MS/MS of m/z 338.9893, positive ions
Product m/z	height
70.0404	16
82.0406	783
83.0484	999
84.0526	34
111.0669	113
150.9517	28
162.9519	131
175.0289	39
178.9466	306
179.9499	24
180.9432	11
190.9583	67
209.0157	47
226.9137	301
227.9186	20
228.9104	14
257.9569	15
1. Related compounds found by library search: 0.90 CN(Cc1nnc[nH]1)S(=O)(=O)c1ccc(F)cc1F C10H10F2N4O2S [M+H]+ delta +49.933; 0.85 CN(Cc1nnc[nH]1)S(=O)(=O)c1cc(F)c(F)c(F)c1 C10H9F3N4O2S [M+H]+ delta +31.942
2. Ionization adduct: [M+H]+
3. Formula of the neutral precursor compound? C10H9Cl2FN4O2S
4. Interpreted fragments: 226.9137 C6H2Cl2FO2S+; 175.0289 C4H7N4O2S+; 162.9519 C6H2Cl2F+; 111.0669 C4H7N4+
5. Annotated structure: CN(Cc1nnc[nH]1)S(=O)(=O)c1c(Cl)cc(F)cc1Cl
6. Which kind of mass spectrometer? Bruker timsTOF Pro 2
7. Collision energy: 40 eV
8. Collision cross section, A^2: 169.0
